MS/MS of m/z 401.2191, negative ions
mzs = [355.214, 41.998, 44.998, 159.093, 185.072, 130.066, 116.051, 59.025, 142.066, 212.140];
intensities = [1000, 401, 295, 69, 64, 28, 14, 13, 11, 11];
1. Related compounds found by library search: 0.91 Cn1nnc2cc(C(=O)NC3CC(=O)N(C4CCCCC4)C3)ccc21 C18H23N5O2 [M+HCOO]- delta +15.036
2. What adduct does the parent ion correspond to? [M+HCOO]-
3. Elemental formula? C20H28N4O2
4. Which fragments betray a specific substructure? 41.998 = cyanate
5. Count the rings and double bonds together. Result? 9
6. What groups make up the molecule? tertiary amine; urea; benzene ring; indole; morpholine; pyrrolidine
7. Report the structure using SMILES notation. O=C(NCCc1c[nH]c2ccccc12)N1CCCC1CN1CCOCC1
8. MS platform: Orbitrap ID-X, MSn scans merged into one pseudo-MS2
9. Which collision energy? NCE 15/20/40/60 merged
